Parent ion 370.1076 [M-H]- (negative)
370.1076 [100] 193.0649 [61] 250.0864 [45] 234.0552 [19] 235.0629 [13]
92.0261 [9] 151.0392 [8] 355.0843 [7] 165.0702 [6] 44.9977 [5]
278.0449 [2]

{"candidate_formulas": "C14H16F3N7S (+2.4 ppm), C23H17NO4 (-2.4 ppm), C21H16F3NO2 (+4.2 ppm), C16H17N7O2S (-4.2 ppm); 50 CHNOPSFCl formulas within 5 ppm", "formula": "C23H17NO4", "fragments": "355.0843 C22H13NO4-, 250.0864 C16H12NO2-, 235.0629 C15H9NO2-, 234.0552 C15H8NO2-, 193.0649 C14H9O-, 92.0261 C6H4O-", "class": "Phenylpropanoids and polyketides > Isoflavonoids", "name": "3-methoxy-N-(4-oxo-3-phenyl-4H-chromen-2-yl)benzamide", "smiles": "COc1cccc(C(=O)Nc2oc3ccccc3c(=O)c2-c2ccccc2)c1", "instrument": "Orbitrap ID-X", "collision_energy": "NCE 20/45/60 merged"}
